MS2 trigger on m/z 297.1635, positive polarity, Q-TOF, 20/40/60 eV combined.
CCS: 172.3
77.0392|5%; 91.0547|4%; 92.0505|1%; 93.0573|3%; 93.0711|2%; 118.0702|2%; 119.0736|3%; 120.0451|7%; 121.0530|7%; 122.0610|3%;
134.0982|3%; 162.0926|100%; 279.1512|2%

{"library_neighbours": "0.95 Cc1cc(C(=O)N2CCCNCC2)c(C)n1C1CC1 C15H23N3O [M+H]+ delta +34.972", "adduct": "[M+H]+", "neutral_mass": "296.1558", "formula": "C15H24N2O2S", "rdbe": "5", "smiles": "C(O)C(SC)C(C)NC(=O)c1cc(C)n(C2CC2)c1C"}
